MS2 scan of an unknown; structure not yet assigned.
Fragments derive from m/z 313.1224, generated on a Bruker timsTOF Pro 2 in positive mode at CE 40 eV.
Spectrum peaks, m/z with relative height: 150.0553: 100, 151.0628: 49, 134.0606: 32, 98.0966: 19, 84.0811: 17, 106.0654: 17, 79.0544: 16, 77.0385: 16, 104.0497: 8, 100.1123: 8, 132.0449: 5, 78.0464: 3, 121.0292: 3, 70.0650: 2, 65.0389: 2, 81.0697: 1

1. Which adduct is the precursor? [M+H]+
2. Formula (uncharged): C14H20N2O4S
3. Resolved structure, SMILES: c1cc(N(C)S(=O)(=O)N2CCCC(C)C2)ccc1C(=O)O
4. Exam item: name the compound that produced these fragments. 4-{methyl[(3-methylpiperidin-1-yl)sulfonyl]amino}benzoic acid
